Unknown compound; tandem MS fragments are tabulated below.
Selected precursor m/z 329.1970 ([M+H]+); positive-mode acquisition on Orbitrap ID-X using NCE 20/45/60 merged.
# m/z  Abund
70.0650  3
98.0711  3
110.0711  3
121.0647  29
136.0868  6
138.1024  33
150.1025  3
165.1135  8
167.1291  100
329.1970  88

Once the [M+H]+ adduct is accounted for, M = 329.1970 - 1.0073 = 328.1897 Da.
formula_candidates=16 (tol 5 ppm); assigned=C18H24N4O2; error=-0.6 ppm; rdbe=9
Fragment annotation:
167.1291 C8H15N4+, loss of C10H10O2
165.1135 C8H13N4+, loss of C10H12O2
138.1024 C7H12N3+, loss of C11H13NO2
136.0868 C7H10N3+, loss of C11H15NO2
121.0647 C8H9O+, loss of C10H16N4O; methoxybenzyl
98.0711 C4H8N3+, loss of C14H17NO2
70.0650 C4H8N+, loss of C14H17N3O2
Cleavage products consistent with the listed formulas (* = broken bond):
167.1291 *N1CCCC(c2n[nH]c(C)n2)C1
165.1135 *N1CCCC(c2n[nH]c(C)n2)C1
121.0647 *Cc1ccc(OC)cc1
98.0711 *C(*)c1n[nH]c(C)n1
Confirmed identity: 3-(4-METHOXYPHENYL)-1-[3-(5-METHYL-4H-1,2,4-TRIAZOL-3-YL)PIPERIDIN-1-YL]PROPAN-1-ONE, C18H24N4O2, COc1ccc(CCC(=O)N2CCCC(c3n[nH]c(C)n3)C2)cc1
